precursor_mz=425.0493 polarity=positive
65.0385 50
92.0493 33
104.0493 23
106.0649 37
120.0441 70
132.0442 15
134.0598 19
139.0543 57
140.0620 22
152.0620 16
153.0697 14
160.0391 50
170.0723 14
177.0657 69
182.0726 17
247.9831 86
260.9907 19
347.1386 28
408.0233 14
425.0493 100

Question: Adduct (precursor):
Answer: [M+H]+
Question: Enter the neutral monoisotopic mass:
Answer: 424.0423
Question: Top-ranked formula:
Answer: C21H17BrN2O3
Question: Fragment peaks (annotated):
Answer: 247.9831 C12H9BrO+, 177.0657 C9H9N2O2+, 120.0441 C7H6NO+
Question: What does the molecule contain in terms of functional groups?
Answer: amide; benzene ring; aryl bromide
Question: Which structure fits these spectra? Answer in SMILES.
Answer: NC(=O)c1ccc(NC(=O)COc2ccc(-c3ccccc3)cc2Br)cc1
Question: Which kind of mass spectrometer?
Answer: Orbitrap ID-X, MSn scans merged into one pseudo-MS2
Question: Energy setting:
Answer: NCE 20/30/40/60 merged
